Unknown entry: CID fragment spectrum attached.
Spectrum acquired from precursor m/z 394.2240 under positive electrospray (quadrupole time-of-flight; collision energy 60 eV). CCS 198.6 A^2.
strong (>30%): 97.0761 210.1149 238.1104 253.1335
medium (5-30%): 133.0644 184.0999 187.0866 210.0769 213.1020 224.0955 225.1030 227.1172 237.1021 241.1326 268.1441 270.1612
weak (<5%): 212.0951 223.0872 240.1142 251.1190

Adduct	[M+H]+
Formula	C22H27N5O2
Smiles	COc1ccc(-c2ccnc(C3CCN(C(=O)C(N)CCCC#N)CC3)n2)cc1
